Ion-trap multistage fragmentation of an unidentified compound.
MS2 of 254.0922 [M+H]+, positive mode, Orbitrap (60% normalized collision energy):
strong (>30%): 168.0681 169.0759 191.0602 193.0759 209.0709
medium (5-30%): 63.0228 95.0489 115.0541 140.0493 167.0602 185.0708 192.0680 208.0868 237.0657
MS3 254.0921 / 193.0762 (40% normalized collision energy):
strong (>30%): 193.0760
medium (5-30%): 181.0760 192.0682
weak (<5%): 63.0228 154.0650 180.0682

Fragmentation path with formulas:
C14H12N3O2+, minus CH3NO2 gives C13H9N2+
Formula: C14H11N3O2
Smiles: Cc1nn(-c2ccccc2)c2ncc(C(=O)O)cc12
